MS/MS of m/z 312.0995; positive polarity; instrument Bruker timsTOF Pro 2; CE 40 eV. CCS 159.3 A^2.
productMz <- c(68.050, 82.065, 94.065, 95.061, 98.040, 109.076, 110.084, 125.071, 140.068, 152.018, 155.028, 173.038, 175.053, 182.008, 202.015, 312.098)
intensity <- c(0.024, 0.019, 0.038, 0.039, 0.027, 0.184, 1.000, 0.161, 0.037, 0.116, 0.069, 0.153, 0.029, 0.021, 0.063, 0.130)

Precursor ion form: [M+H]+
Uncharged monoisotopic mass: 311.0915
Determine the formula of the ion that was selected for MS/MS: C11H17F3N3O2S+
Exercise: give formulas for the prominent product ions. 202.015 C5H7F3NO2S+, 173.038 C6H9N2O2S+, 155.028 C6H7N2OS+, 140.068 C5H9F3N+, 110.084 C6H10N2+, 109.076 C6H9N2+, 94.065 C6H8N+
Identify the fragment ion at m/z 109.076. C6H9N2+
What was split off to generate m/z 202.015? C6H10N2
Which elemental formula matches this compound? C11H16F3N3O2S
IHD? 4
Detected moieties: sulfonamide; pyrrolidine; pyrazole; trifluoromethyl
Write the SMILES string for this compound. Cc1nn(C)c(C)c1S(=O)(=O)N1CCCC1C(F)(F)F
Known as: 1,3,5-trimethyl-4-{[2-(trifluoromethyl)pyrrolidin-1-yl]sulfonyl}-1H-pyrazole
